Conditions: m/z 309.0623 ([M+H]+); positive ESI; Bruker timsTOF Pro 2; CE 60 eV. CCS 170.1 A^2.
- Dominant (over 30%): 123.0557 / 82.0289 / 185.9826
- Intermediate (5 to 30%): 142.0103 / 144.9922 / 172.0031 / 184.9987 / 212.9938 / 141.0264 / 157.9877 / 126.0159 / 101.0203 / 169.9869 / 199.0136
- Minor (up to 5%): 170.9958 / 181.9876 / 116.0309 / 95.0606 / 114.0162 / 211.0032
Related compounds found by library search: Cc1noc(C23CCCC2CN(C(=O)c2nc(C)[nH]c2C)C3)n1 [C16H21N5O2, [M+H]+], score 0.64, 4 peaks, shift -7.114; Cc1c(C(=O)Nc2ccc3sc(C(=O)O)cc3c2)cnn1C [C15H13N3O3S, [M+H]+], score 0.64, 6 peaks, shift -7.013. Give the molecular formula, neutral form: C13H10F2N4OS. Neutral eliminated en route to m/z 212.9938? C5H8N2. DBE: 10. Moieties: amide; benzene ring; pyrazole; thiazole; aryl fluoride. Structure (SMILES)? Cc1c(C(=O)Nc2nc3cc(F)c(F)cc3s2)cnn1C.
